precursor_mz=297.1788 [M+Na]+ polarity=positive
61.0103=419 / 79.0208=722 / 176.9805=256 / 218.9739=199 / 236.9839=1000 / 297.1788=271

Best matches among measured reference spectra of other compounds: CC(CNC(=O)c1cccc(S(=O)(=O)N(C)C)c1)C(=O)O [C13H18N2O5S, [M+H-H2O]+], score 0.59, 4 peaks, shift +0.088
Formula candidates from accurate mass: C13H26N2O4 (+1.2 ppm), C14H22N6 (-3.7 ppm), C16H25F3 (-4.6 ppm)
What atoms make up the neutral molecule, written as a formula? C13H26N2O4
Q: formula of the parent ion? C13H26N2NaO4+
Instrument: Orbitrap ID-X
Which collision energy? NCE 45
